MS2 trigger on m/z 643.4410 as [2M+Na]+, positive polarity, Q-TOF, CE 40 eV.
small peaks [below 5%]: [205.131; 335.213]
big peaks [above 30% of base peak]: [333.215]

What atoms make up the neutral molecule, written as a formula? C17H30N2O3
Proposed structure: CCC(C)(C)C(O)C(=O)N1CCCC(C(=O)NCC2CC2)C1
